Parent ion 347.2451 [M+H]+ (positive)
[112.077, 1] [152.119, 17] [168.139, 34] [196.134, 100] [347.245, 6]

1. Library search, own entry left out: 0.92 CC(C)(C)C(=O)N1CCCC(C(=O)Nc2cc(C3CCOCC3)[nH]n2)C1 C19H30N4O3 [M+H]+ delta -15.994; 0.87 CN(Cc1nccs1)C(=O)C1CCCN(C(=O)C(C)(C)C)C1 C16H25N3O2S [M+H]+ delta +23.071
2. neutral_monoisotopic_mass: 346.2369
3. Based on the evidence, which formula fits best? C19H30N4O2
4. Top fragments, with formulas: 196.134 C11H18NO2+; 168.139 C10H18NO+; 152.119 C8H14N3+
5. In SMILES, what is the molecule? CC(C)CC(C(=O)N1CCCC(c2ncc[nH]2)C1)N1CCCCC1=O
6. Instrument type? Bruker timsTOF Pro 2
7. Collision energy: 20 eV
8. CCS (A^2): 183.4
